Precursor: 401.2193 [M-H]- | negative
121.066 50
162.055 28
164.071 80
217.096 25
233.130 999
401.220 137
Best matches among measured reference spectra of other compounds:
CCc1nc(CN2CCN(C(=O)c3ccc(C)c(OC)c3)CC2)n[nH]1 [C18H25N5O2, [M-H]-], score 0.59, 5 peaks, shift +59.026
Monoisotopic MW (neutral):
402.2267
Possible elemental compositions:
C21H30N4O4 (-0.3 ppm), C14H27FN10O3 (+3.5 ppm), C18H37ClF2N2OS (-4.3 ppm), C14H35N4O7P (+5.6 ppm); 70 CHNOPSFCl formulas within 10 ppm
Deduce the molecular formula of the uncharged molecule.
C21H30N4O4
Report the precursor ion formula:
C21H29N4O4-
What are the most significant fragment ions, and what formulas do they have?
233.130 C13H17N2O2-; 164.071 C9H10NO2-; 121.066 C8H9O-
Loss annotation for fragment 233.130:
C8H12N2O2
SMILES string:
CCCN1CC(NC(=O)N2CCN(C(=O)c3ccc(C)c(OC)c3)CC2)CC1=O
MS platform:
Bruker timsTOF Pro 2
Which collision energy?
stepped 20/40/60 eV
Collision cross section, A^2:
211.7
